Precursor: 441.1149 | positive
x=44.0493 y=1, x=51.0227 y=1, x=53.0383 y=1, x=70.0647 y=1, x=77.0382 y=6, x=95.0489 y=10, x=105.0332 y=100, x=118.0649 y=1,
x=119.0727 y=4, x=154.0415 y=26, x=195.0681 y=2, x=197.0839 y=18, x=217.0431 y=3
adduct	[M+H]+
formula	C22H21ClN4O2S
smiles	O=C(Nc1nc(CC(=O)N2CCN(c3ccccc3Cl)CC2)cs1)c1ccccc1
instrument	Orbitrap ID-X
collision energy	60% (normalized)
